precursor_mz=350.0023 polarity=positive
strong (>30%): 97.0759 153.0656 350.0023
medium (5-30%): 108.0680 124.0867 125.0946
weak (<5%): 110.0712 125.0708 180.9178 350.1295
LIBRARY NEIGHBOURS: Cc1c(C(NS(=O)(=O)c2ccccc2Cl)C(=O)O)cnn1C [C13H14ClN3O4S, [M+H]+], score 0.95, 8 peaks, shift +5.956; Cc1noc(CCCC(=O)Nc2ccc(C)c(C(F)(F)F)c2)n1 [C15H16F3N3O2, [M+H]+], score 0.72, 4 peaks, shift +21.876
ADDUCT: [M+H]+
FORMULA: C11H12ClN3O4S2
RDBE: 7
SMILES: Cc1c(C(NS(=O)(=O)c2ccc(Cl)s2)C(=O)O)cnn1C
INSTRUMENT: Orbitrap ID-X
COLLISION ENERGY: NCE 20%
